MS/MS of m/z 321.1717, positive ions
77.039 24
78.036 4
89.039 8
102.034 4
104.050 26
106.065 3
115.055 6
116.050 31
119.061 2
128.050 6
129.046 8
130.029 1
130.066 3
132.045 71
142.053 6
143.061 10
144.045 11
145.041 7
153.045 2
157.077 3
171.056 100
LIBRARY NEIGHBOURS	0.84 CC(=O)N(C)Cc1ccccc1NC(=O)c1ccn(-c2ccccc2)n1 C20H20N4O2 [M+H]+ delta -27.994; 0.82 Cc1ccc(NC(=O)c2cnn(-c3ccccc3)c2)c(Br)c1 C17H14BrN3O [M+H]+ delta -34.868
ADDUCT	[M+H]+
FORMULA	C19H20N4O
FRAGMENTS	171.056 C10H7N2O+, 132.045 C8H6NO+, 116.050 C8H6N+
DIAGNOSTIC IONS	77.039 = phenyl
RDBE	12
SMILES	c1nn(-c2ccccc2)cc1C(=O)Nc1ccccc1CN(C)C
INSTRUMENT	Bruker timsTOF Pro 2
COLLISION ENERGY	60 eV
CCS	182.2
